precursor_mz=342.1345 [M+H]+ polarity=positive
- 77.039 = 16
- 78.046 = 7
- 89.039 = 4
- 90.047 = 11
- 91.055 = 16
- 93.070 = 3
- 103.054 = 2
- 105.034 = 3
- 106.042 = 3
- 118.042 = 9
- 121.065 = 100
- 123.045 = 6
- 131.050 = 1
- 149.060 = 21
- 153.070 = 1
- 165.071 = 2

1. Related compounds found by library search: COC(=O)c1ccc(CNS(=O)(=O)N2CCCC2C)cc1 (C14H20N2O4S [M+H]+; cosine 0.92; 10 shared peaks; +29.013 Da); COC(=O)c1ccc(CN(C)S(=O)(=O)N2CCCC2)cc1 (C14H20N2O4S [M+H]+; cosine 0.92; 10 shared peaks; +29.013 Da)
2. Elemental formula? C19H19NO5
3. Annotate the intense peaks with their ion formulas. 149.060 C9H9O2+; 121.065 C8H9O+; 77.039 C6H5+
4. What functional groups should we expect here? ester, amide, methoxy, benzene ring
5. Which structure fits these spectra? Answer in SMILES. COC(=O)c1ccc(CNC(=O)Cc2ccc3c(c2)OCCO3)cc1
6. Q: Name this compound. methyl 4-{[2-(2,3-dihydro-1,4-benzodioxin-6-yl)acetamido]methyl}benzoate
7. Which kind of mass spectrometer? Bruker timsTOF Pro 2
8. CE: 60 eV
9. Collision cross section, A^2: 189.1
